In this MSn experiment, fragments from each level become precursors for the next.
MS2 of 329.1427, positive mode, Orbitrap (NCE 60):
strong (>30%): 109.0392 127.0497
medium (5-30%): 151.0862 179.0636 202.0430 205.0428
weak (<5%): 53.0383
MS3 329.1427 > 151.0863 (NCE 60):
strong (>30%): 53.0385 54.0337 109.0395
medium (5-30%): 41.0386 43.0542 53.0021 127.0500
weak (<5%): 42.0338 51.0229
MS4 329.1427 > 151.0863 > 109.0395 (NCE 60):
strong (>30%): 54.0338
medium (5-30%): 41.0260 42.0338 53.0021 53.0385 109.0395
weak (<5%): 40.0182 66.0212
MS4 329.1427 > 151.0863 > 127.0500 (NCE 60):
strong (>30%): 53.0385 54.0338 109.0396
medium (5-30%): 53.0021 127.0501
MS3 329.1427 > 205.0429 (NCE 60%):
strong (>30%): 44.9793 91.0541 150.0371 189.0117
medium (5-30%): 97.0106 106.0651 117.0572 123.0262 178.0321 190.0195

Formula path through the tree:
C17H21N4OS+ -(C9H10N2S)-> C8H11N2O+ -(C3H6)-> C5H5N2O+
C17H21N4OS+ -(C7H12N2)-> C10H9N2OS+
Question: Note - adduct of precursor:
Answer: [M+H]+
Question: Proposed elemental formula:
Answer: C17H20N4OS
Question: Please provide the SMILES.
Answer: Cc1cc(C(=O)Nc2nc3c(C)ccc(C)c3s2)n(C(C)C)n1
